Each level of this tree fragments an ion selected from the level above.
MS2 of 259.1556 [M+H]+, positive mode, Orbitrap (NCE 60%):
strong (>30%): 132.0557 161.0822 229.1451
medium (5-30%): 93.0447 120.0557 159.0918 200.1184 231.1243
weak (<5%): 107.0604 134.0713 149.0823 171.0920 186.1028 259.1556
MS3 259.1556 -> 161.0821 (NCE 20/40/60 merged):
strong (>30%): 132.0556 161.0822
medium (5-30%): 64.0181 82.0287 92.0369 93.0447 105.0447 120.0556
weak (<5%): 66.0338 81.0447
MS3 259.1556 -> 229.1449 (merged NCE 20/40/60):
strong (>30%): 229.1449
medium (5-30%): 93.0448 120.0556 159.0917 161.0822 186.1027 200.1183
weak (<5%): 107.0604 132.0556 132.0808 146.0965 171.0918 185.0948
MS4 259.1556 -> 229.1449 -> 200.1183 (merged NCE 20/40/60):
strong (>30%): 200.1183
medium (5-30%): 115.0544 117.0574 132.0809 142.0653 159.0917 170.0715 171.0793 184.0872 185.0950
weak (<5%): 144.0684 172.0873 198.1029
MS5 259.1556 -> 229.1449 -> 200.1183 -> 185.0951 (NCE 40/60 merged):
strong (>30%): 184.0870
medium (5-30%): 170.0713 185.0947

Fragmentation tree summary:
C14H19N4O+ -(C6H10O)-> C8H9N4+
C14H19N4O+ -(CH2O)-> C13H17N4+ -(CH3N)-> C12H14N3+ -(CH3)-> C11H11N3+
1. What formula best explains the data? C14H18N4O
2. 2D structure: Cc1nc(N2CCC3(CCO3)CC2)c2cc[nH]c2n1
